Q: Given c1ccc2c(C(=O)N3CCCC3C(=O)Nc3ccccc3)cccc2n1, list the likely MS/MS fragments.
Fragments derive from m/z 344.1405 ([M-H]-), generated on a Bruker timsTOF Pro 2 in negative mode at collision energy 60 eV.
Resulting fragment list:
# big peaks
92.0512 [C6H6N-], 195.0571 [C12H7N2O-]
# mid-size peaks
128.0511 [C9H6N-], 167.0597 [C11H7N2-]
# small peaks
67.0199 [C4H3O-], 182.0477 [C11H6N2O-], 223.0842
